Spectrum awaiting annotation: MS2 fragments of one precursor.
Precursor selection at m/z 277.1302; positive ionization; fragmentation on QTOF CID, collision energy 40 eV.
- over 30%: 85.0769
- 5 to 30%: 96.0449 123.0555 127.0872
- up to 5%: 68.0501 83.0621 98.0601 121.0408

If [M+H]+ is correct, the neutral compound is 277.1302 - 1.0073 = 276.1229 Da.
Elemental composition C13H16N4O3 (+2.5 ppm, RDBE 8), picked from 17 formulas within 10 ppm.
Fragments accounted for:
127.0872 C6H11N2O+, loss of C7H6N2O2
123.0555 C6H7N2O+, loss of C7H10N2O2
98.0601 C5H8NO+, loss of C8H9N3O2
96.0449 C5H6NO+, loss of C8H11N3O2
85.0769 C4H9N2+, loss of C9H8N2O3
Fragmentation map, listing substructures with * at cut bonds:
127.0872 *C1(N)CCN(C(C)=O)C1
98.0601 *CCN(C*)C(C)=O
96.0449 *CCN(C*)C(C)=O
85.0769 *N1CCC(*)(N)C1
Match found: C13H16N4O3 / o1nc(-c2ccc(C)o2)nc1C1(N)CCN(C(C)=O)C1
